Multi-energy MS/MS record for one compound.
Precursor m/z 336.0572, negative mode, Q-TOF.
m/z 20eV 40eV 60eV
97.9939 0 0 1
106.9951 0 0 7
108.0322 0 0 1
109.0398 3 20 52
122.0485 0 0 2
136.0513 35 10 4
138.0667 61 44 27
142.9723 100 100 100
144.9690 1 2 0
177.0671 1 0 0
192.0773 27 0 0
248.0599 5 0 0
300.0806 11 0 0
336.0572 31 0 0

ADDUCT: [M-H]-
FRAGMENTS: 300.0806 C15H14N3O2S-, 192.0773 C9H10N3O2-, 142.9723 C6H4ClS-, 138.0667 C6H8N3O-, 136.0513 C6H6N3O-, 109.0398 C5H5N2O-
FORMULA: C15H16ClN3O2S
SMILES: Cc1cc(=O)[nH]c(CNC(=O)C(C)Sc2ccccc2Cl)n1
NAME: 2-[(2-chlorophenyl)sulfanyl]-N-[(4-methyl-6-oxo-1,6-dihydropyrimidin-2-yl)methyl]propanamide
